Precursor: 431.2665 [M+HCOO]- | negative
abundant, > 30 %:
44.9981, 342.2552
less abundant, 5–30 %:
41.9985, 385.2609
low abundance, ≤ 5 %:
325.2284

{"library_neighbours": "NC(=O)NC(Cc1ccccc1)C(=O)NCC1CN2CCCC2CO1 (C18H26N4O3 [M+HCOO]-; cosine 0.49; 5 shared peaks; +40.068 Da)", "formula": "C22H34N4O2", "precursor_ion": "C23H35N4O4-", "fragments": "385.2609 C22H33N4O2-, 342.2552 C21H32N3O-, 325.2284 C21H29N2O-, 41.9985 CNO-", "diagnostic_ions": "41.9985 = cyanate", "rdbe": "8", "groups": "amide, tertiary amine, urea, benzene ring, piperidine", "smiles": "CC1CCN(C2CCC(NC(=O)C(Cc3ccccc3)NC(N)=O)CC2)CC1", "instrument": "Orbitrap ID-X", "collision_energy": "NCE 20"}
